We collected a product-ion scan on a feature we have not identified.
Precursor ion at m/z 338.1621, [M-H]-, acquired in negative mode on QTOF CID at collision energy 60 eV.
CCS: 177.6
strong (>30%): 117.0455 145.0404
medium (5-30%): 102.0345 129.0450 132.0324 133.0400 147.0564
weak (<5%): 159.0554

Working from [M-H]-: M = 338.1621 + 1.0073 = 339.1694 Da.
Formula: C18H21N5O2, -0.4 ppm, RDBE 11 (one of 29 candidates at 10 ppm).
Product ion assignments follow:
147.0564 C8H7N2O-, loss of C10H13N3O
145.0404 C8H5N2O-, loss of C10H15N3O
133.0400 C7H5N2O-, loss of C11H15N3O
129.0450 C8H5N2-, loss of C10H15N3O2
117.0455 C7H5N2-, loss of C11H15N3O2
102.0345 C7H4N-, loss of C11H16N4O2
Spectrum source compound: Cn1ccnc1C1CCCN1CC(=O)N1CC(=O)Nc2ccccc21, C18H21N5O2.
